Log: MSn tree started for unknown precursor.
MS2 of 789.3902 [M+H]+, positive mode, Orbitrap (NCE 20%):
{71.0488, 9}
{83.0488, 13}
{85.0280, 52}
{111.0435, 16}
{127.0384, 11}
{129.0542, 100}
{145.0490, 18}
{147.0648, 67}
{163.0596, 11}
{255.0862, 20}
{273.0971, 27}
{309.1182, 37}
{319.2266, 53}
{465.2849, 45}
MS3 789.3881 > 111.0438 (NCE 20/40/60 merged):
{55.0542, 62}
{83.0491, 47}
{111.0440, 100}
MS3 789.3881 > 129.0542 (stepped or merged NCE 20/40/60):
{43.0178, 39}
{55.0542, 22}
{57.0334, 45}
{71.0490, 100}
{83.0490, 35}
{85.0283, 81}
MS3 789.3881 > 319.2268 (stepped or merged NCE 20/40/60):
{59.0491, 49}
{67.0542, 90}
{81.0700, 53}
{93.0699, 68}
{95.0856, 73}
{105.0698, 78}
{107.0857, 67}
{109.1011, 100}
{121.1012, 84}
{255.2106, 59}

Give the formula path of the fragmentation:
C38H61O17+ -(C32H54O15)-> C6H7O2+
C38H61O17+ -(C32H52O14)-> C6H9O3+
C38H61O17+ -(C18H30O14)-> C20H31O3+
1. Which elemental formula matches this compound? C38H60O17
2. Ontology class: Prenol lipids
3. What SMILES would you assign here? C=C1CC23CCC4C(C)(C(=O)OC5OC(CO)C(O)C(O)C5O)CCCC4(C)C2CCC1(OC1OC(CO)C(O)C(O)C1OC1OC(C)C(O)C(O)C1O)C3
4. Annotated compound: Dulcoside A
